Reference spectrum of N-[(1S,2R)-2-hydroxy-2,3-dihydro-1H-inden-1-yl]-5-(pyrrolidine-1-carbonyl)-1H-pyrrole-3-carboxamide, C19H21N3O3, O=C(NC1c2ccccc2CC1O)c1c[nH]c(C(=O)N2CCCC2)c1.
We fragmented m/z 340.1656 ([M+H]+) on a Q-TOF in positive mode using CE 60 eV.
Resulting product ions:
m/z	height	Ion
92.013	7	C5H2NO+
94.029	3	C5H4NO+
105.070	6	C8H9+
115.055	3	C9H7+
120.008	100	C6H2NO2+
133.066	5	C9H9O+
137.035	4	C6H5N2O2+
